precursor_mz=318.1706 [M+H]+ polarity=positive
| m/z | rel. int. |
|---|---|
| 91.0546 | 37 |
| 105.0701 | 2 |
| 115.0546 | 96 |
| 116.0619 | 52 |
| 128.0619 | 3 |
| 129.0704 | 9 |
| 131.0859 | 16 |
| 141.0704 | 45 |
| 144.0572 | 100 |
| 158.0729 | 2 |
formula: C18H23NO4
fragments: 144.0572 C10H8O+; 141.0704 C11H9+; 116.0619 C9H8+; 115.0546 C9H7+; 91.0546 C7H7+
diagnostic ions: 91.0546 = benzyl/tropylium
smiles: Cc1ccccc1C1CC1C(=O)N(CC(=O)O)C1CCOCC1
name: 2-{1-[2-(2-methylphenyl)cyclopropyl]-N-(oxan-4-yl)formamido}acetic acid
instrument: Bruker timsTOF Pro 2
collision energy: 60 eV
ccs: 174.3
